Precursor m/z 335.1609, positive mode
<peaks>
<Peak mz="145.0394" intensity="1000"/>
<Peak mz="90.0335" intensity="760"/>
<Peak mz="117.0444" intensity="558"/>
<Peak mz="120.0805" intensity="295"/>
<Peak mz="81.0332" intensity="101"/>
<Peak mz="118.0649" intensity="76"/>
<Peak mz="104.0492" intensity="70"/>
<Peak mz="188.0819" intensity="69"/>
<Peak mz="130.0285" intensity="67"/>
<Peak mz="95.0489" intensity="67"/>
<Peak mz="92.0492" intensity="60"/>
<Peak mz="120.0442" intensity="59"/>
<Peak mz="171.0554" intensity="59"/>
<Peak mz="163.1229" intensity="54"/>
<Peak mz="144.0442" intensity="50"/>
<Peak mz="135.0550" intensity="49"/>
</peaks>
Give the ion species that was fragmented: [M+H]+
So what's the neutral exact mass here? 334.1542
Assigned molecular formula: C18H18N6O
Identify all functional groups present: amide; aniline nitrogen; benzene ring; piperazine
Elucidated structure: O=C(c1ccccc1-n1cnnn1)N1CCN(c2ccccc2)CC1
Instrument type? Orbitrap ID-X
Collision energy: NCE 60
